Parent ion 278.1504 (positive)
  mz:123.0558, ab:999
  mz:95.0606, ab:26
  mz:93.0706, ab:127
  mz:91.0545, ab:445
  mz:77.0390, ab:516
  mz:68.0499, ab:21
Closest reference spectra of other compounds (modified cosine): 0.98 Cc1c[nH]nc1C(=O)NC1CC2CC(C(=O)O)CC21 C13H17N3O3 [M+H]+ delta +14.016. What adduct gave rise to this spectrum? [M+H]+. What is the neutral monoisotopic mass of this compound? 277.1426. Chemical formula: C14H19N3O3. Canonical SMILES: Cc1cn(C)nc1C(=O)NC1CC2CC(C(=O)O)CC21. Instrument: Bruker timsTOF Pro 2. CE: 60 eV. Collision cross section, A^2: 164.5.
